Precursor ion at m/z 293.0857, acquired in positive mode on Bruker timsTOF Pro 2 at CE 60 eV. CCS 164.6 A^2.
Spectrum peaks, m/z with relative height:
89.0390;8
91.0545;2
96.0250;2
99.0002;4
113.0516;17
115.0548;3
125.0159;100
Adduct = [M+H]+
Formula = C15H14ClFN2O
Smiles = CC(C)(C(=O)Nc1ccncc1F)c1ccccc1Cl
